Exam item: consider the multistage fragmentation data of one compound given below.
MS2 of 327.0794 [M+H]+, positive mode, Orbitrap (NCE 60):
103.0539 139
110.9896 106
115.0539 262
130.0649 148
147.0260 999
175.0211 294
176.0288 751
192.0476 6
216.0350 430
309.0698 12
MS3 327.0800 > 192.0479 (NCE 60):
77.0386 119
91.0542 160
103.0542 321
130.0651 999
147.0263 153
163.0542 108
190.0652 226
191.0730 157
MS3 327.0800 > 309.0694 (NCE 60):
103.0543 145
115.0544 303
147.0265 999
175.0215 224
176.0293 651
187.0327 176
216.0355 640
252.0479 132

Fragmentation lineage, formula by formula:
C17H15N2O3S+ -(C7H5NO2)-> C10H10NOS+
C17H15N2O3S+ -(H2O)-> C17H13N2O2S+
- Proposed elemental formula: C17H14N2O3S
- Annotation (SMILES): OC(CNc1nc2ccccc2o1)c1ccc(-c2ccco2)s1
